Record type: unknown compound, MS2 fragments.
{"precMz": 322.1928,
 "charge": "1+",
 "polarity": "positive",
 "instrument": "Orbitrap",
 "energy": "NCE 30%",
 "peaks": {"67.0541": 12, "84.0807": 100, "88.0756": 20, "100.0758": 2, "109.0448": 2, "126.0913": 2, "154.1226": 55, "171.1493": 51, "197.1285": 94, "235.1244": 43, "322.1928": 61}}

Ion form [M+H]+; neutral M computed as 322.1928 - 1.0073 = 321.1855.
Formula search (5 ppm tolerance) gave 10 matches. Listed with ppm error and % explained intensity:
C18H28NO2P -0.8 ppm, 61%
C17H24FN3O2 +0.8 ppm, 100%
C19H28ClNO -1.3 ppm, 61%
C14H25F2N3O3 -2.7 ppm, 88%
C20H23N3O +4.4 ppm, 64%
Result: C17H24FN3O2 explains the most MS/MS signal at +0.8 ppm, RDBE 7.
Which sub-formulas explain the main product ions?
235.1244 C13H16FN2O+, loss of morpholine (C4H9NO)
197.1285 C10H17N2O2+, loss of C7H8FN
171.1493 C9H19N2O+, loss of C8H6FNO
154.1226 C9H16NO+, loss of C8H9FN2O
88.0756 C4H10NO+, loss of C13H15FN2O
84.0807 C5H10N+, loss of C12H15FN2O2
67.0541 C5H7+, loss of C12H18FN3O2
Substructure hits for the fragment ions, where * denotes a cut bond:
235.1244 *C1(CNC(=O)NCc2ccc(F)cc2)CCC1
197.1285 *C(=O)NCC1(N2CCOCC2)CCC1
171.1493 *NCC1(N2CCOCC2)CCC1
154.1226 *CC1(N2CCOCC2)CCC1
Candidate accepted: O=C(NCc1ccc(F)cc1)NCC1(N2CCOCC2)CCC1, C17H24FN3O2.
